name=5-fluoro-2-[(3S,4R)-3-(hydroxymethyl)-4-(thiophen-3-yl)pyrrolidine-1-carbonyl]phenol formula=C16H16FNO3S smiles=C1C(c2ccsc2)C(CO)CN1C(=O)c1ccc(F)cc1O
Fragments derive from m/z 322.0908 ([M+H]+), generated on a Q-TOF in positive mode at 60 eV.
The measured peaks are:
83.0292 46 C5H4F+
97.0107 12 C5H5S+
111.0244 32 C6H4FO+
115.0550 4
133.0451 35
137.0417 3 C8H9S+
139.0194 100 C7H4FO2+
189.0358 4
CCS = 173.0
